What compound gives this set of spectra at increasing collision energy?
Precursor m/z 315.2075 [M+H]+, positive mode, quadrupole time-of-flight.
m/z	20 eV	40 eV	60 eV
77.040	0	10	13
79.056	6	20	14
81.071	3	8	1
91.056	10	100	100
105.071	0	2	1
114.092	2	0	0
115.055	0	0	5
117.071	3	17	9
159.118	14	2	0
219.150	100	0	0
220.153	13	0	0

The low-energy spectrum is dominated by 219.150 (C13H19N2O+), the high-energy spectrum by 91.056 (C7H7+).
fragments	219.150 C13H19N2O+; 159.118 C12H15+; 117.071 C9H9+; 91.056 C7H7+; 79.056 C6H7+; 77.040 C6H5+
formula	C19H26N2O2
smiles	O=C(NC1C=CC(CO)C1)NC(CC1CCC1)c1ccccc1
name	1-(2-cyclobutyl-1-phenylethyl)-3-[(1S,4R)-4-(hydroxymethyl)cyclopent-2-en-1-yl]urea
